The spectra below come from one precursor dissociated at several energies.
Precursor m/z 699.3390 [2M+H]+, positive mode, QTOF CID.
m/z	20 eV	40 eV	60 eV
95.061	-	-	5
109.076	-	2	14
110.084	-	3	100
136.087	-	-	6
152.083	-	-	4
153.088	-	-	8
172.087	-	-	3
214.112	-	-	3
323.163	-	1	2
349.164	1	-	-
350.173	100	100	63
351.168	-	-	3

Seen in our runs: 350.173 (C18H20N7O+) tops the low-energy scan, 110.084 (C6H10N2+) tops the high-energy scan.
Q: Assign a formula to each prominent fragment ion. 350.173 C18H20N7O+, 110.084 C6H10N2+, 109.076 C6H9N2+
What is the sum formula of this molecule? C18H19N7O
Elucidated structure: Cn1cncc1CCC(=O)Nc1n[nH]c2c1c(-c1ccccc1)nn2C
